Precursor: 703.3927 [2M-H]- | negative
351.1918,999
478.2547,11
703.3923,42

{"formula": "C18H28N2O5", "instrument": "Bruker timsTOF Pro 2", "collision_energy": "20 eV", "ccs": "261.0"}
